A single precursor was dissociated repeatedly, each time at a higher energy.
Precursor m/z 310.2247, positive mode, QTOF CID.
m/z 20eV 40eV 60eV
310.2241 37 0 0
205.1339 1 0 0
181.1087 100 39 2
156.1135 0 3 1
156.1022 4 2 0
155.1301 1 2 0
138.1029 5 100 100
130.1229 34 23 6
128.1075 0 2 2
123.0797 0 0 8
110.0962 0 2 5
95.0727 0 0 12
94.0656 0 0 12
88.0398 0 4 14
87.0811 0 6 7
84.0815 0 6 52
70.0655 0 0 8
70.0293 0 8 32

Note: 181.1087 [C8H13N4O+] is the top peak at low CE, replaced by 138.1029 [C7H12N3+] once the energy is high.
{"adduct": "[M+H]+", "fragments": "181.1087 C8H13N4O+; 138.1029 C7H12N3+; 130.1229 C7H16NO+; 95.0727 C6H9N+; 94.0656 C6H8N+; 88.0398 C3H6NO2+; 84.0815 C5H10N+; 70.0293 C3H4NO+", "formula": "C15H27N5O2", "smiles": "CCC1(C)CN(C(=O)NCc2n[nH]c(C(C)(C)C)n2)CCO1", "name": "N-[(5-tert-butyl-1H-1,2,4-triazol-3-yl)methyl]-2-ethyl-2-methylmorpholine-4-carboxamide"}
